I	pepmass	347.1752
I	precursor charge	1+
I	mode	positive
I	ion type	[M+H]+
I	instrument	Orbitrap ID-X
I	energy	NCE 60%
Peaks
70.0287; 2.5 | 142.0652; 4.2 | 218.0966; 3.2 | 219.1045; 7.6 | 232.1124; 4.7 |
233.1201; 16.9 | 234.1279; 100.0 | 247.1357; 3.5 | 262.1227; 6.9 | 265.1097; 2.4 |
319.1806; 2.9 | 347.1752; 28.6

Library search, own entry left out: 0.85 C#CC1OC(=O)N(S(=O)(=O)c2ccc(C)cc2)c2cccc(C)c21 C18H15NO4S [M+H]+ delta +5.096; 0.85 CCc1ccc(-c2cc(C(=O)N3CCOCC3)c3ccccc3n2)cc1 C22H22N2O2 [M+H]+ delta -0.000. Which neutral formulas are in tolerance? C22H22N2O2 (-0.6 ppm), C19H23FN2O3 (-3.9 ppm), C10H25F2N6O3P (-4.2 ppm), C11H24F2N4O6 (+4.4 ppm), C11H25ClF2N6O2 (-4.7 ppm); 25 CHNOPSFCl formulas within 5 ppm. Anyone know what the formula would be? C22H22N2O2. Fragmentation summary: 234.1279 C17H16N+; 233.1201 C17H15N+; 219.1045 C16H13N+. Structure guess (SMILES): Cc1ccc(-c2cc(C(=O)N3CCOCC3)c3cccc(C)c3n2)cc1.
